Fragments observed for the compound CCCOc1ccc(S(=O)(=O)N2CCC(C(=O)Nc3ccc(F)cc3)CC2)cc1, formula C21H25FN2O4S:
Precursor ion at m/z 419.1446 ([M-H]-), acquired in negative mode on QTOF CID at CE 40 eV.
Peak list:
> 30 % at m/z 214.0539 [C9H12NO3S-].
5–30 % at m/z 171.0007 199.0454.
CCS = 209.7
